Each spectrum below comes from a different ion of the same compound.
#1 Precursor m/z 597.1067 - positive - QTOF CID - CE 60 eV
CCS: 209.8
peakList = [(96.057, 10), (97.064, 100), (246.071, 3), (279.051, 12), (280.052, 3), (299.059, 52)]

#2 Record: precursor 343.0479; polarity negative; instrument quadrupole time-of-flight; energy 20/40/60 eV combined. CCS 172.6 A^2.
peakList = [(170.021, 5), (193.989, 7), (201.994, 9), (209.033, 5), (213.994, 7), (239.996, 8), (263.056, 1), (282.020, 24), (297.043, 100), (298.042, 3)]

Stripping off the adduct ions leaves 298.0497 from 597.1067 as [2M+H]+, 298.0497 from 343.0479 as [M+HCOO]-.
Which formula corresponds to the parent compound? C12H9F3N4S
Key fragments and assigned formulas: from the [2M+H]+ precursor, 279.051 C12H9F2N4S+; 97.064 C4H7N3+; 96.057 C4H6N3+
Please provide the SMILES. Cn1cnnc1CSc1ccc(C#N)c(C(F)(F)F)c1
